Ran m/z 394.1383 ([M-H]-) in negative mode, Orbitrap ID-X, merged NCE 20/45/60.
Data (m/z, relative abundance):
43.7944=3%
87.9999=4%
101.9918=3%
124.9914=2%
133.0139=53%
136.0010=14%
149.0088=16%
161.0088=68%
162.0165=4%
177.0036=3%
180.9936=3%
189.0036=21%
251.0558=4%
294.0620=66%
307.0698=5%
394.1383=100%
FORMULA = C19H20F3N3O3
RDBE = 10
GROUPS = amide, tertiary amine, benzene ring, pyridine, morpholine, trifluoromethyl
SMILES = O=C(NC(CN1CCOCC1)c1ccccc1)c1cc(C(F)(F)F)c[nH]c1=O
